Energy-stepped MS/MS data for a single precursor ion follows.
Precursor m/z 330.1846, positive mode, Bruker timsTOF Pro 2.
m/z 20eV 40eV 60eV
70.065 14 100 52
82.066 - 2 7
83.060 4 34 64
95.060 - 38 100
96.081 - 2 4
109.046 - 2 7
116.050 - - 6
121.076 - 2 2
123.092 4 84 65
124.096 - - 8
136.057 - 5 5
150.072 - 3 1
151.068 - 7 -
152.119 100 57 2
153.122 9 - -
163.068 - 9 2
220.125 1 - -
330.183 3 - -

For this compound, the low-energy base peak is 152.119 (C8H14N3+) and the high-energy base peak is 95.060 (C5H7N2+).
Adduct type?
[M+H]+
Label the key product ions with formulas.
152.119 C8H14N3+; 123.092 C7H11N2+; 95.060 C5H7N2+; 83.060 C4H7N2+; 70.065 C4H8N+
Formula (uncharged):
C16H20FN7
What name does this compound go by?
{[1-(2-fluoro-5-methylphenyl)-1H-1,2,3,4-tetrazol-5-yl]methyl}[1-(4-methyl-1H-pyrazol-1-yl)propan-2-yl]amine
What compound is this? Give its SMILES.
c1(F)ccc(C)cc1-n1nnnc1CNC(C)Cn1cc(C)cn1
